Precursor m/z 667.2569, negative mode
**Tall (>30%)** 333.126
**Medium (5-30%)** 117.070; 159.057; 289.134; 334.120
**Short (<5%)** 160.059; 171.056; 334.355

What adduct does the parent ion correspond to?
[2M-H]-
State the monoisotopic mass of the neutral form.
334.1317
What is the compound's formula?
C20H18N2O3
MS2 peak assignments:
333.126 C20H17N2O3-; 159.057 C9H7N2O-; 117.070 C9H9-
Predicted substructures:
carboxylic acid, amide, nitrile, benzene ring, pyrrolidine
Which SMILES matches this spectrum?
N#CCc1cccc(C(=O)N2CC(C(=O)O)C(c3ccccc3)C2)c1
Instrument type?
Bruker timsTOF Pro 2
Which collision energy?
stepped 20/40/60 eV
Collision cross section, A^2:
253.2
